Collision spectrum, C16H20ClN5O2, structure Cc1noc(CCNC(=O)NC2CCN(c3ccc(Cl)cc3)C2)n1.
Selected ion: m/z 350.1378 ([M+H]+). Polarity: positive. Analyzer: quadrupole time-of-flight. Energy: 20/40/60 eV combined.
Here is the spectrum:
strong (>30%): 180.057 [C10H11ClN+] 197.085 [C10H14ClN2+] 99.056 [C4H7N2O+] 223.064 [C11H12ClN2O+] 350.138 [C16H21ClN5O2+] 138.011 [C7H5ClN+]
medium (5-30%): 111.000 [C6H4Cl+] 128.082 [C5H10N3O+] 178.042 [C10H9ClN+]
Ion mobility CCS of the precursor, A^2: 183.1
